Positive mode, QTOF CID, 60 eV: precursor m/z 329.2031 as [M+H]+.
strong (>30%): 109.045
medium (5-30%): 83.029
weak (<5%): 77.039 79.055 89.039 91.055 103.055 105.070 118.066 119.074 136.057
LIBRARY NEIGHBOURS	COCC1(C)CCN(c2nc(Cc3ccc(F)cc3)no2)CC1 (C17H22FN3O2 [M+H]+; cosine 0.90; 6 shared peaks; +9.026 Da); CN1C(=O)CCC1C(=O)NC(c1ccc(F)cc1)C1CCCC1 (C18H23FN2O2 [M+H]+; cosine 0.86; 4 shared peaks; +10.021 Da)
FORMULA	C20H25FN2O
DIAGNOSTIC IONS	109.045 = fluorobenzyl, 91.055 = benzyl/tropylium
NAME	1-{[4-({[(2-fluorophenyl)methyl]amino}methyl)phenyl]methyl}piperidin-4-ol
SMILES	OC1CCN(Cc2ccc(CNCc3ccccc3F)cc2)CC1
